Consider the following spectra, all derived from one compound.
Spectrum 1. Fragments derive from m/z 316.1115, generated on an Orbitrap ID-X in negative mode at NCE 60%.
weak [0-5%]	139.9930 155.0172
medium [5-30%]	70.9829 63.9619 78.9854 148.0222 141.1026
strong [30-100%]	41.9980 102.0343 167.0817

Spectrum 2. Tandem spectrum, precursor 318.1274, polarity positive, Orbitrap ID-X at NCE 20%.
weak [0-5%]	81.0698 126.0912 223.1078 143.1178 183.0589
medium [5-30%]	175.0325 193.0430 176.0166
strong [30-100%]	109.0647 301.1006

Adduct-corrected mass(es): 317.1188 from 316.1115 as [M-H]-, 317.1201 from 318.1274 as [M+H]+.
FORMULA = C16H19N3O2S
FRAGMENTS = from the [M+H]+ precursor, 301.1006 C16H17N2O2S+, 193.0430 C9H9N2OS+, 176.0166 C9H6NOS+, 175.0325 C9H7N2S+, 109.0647 C7H9O+
SMILES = NC(=O)C1CCCCC1NC(=O)Cc1nsc2ccccc12
